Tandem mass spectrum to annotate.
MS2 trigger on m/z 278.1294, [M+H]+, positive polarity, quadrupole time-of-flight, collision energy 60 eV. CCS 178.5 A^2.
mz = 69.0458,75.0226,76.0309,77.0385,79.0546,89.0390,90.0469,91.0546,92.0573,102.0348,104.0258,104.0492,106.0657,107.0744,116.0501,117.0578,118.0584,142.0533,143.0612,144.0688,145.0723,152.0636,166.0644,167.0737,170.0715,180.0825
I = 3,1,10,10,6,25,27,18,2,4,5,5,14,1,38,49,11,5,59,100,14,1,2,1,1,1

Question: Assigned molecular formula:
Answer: C17H15N3O
Question: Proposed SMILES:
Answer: Cc1ccc(NC(=O)c2ccc(-n3ccnc3)cc2)cc1
